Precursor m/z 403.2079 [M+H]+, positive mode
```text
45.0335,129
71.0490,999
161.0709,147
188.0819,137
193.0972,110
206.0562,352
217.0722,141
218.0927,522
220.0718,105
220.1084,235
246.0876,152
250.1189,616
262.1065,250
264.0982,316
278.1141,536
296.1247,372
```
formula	C19H26N6O4
fragments	278.1141 C13H16N3O4+, 250.1189 C12H16N3O3+, 218.0927 C11H12N3O2+, 206.0562 C9H8N3O3+, 71.0490 C4H7O+
smiles	COCCCn1c(C(=O)NCCCn2ccnc2)cc2c(=O)n(C)c(=O)n(C)c21
instrument	Orbitrap ID-X
collision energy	60% (normalized)
